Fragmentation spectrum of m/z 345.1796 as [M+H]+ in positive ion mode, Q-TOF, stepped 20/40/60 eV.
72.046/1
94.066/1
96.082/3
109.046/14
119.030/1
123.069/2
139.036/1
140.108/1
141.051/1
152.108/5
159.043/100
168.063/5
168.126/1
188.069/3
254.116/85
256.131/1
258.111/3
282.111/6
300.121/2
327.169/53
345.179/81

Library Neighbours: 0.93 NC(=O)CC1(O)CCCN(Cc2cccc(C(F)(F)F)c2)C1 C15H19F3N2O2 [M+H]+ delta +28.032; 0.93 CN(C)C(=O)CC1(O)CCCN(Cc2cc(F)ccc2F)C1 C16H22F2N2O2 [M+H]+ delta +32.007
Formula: C17H23F3N2O2
Smiles: C(c1ccccc1C(F)(F)F)N1CCCC(O)(CC(=O)N(C)C)C1
